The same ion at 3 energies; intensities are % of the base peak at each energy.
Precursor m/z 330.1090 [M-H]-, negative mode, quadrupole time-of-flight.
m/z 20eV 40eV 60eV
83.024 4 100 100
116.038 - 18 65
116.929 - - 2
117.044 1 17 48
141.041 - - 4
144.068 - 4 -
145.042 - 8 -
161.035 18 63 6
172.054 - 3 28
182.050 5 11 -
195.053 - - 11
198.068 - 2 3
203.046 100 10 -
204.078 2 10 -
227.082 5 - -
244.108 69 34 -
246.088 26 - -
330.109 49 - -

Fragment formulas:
246.088 C12H12N3O3-, 244.108 C13H14N3O2-, 204.078 C10H10N3O2-, 172.054 C9H6N3O-, 117.044 C7H5N2-, 116.038 C7H4N2-, 83.024 C3H3N2O-
So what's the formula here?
C16H17N3O5
Which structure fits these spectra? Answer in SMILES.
Cc1nc(-c2cccc(C(=O)N3CCOC(CC(=O)O)C3)c2)no1
What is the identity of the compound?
2-{4-[3-(5-methyl-1,2,4-oxadiazol-3-yl)benzoyl]morpholin-2-yl}acetic acid
